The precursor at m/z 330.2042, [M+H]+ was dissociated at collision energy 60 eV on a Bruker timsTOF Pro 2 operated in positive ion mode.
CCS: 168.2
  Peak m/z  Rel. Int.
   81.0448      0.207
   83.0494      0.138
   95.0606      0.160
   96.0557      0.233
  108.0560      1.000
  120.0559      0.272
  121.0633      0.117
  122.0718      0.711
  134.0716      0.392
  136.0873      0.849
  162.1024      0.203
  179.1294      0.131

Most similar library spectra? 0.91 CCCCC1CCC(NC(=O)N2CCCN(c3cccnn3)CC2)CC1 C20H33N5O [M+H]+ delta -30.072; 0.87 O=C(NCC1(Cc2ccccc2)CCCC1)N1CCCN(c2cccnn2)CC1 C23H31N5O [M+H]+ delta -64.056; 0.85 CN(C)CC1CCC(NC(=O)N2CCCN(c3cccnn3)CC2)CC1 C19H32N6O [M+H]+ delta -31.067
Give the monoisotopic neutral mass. 329.1964
Possible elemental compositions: C18H26F3NO (+0.8 ppm), C16H23N7O (+1.6 ppm), C13H29F2N3O2S (+6.3 ppm), C20H27NO3 (-6.6 ppm), C9H28N7O4P (+8.8 ppm); 23 CHNOPSFCl formulas within 10 ppm
Molecular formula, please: C16H23N7O
Note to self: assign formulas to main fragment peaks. 136.0873 C7H10N3+, 134.0716 C7H8N3+, 122.0718 C6H8N3+, 120.0559 C6H6N3+, 108.0560 C5H6N3+
Give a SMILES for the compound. CC(C)C(C(=O)N1CCCN(c2cccnn2)CC1)n1cncn1
